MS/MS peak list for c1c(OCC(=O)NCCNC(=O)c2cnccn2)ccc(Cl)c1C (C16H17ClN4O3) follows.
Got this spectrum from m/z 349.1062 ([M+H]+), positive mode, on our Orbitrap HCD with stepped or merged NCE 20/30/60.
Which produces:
150.066,100
226.063,54
85.052,42
349.105,39
331.095,29
149.082,29
125.034,21
97.039,19
